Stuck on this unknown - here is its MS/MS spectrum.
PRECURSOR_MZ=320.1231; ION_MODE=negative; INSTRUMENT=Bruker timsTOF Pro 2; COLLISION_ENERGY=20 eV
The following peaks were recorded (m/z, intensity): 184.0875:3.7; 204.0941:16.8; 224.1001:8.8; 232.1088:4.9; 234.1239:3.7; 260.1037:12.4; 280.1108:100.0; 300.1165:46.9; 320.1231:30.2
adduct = [M-H]-
neutral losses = FH (hydrogen fluoride) to 300.1165
formula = C13H18F3N3O3
smiles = COCC1(C(=O)O)CCCN1Cc1nccn1CC(F)(F)F
